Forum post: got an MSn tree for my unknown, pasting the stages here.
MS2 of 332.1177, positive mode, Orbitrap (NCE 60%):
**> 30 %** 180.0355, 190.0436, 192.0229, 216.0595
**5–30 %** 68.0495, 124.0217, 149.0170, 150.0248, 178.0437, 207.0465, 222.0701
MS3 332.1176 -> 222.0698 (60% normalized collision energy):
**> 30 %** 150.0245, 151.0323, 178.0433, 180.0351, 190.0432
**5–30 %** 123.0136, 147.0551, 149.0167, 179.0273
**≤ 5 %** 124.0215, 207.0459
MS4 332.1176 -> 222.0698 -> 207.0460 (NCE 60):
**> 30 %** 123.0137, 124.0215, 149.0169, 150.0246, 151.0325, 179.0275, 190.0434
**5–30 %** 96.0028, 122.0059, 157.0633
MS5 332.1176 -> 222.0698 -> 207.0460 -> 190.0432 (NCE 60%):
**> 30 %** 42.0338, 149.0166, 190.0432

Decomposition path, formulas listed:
C15H18N5O2S+ -(C5H6N2O)-> C10H12N3OS+ -(CH3)-> C9H9N3OS+ -(HO)-> C9H8N3S+
{"adduct": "[M+H]+", "formula": "C15H17N5O2S", "smiles": "COC1CC(c2nnc(C)o2)N(c2ncnc3sc(C)cc23)C1"}
